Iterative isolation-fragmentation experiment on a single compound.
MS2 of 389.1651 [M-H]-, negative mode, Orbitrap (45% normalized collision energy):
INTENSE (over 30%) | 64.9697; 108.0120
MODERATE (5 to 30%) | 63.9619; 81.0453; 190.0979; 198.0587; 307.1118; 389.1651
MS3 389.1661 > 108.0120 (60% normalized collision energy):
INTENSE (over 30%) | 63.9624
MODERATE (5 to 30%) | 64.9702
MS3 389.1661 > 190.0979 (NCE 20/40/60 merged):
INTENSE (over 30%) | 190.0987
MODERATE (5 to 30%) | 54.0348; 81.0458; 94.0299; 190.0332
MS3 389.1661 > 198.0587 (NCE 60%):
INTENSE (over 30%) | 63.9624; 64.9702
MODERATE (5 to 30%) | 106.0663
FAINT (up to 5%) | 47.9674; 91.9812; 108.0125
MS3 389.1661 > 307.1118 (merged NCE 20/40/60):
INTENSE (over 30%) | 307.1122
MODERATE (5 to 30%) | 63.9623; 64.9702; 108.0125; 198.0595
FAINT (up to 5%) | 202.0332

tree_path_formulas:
C19H25N4O3S- -(C17H19N3O)-> C2H6NO2S-
C19H25N4O3S- -(C9H13NO2S)-> C10H12N3O-
C19H25N4O3S- -(C10H13N3O)-> C9H12NO2S-
C19H25N4O3S- -(C4H6N2)-> C15H19N2O3S-
- Which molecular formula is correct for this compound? C19H26N4O3S
- Molecular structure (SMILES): CCNS(=O)(=O)c1ccc(C)c(C(=O)N2CCCCC2c2ccnn2C)c1
